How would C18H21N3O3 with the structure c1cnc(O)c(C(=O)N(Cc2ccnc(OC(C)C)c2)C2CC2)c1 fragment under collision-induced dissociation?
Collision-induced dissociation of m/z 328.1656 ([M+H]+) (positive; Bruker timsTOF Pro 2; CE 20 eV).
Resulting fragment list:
#m/z  intensità
122.024  108
165.103  999
268.112  24
286.120  494
327.154  20
328.170  48
Collision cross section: 175.7
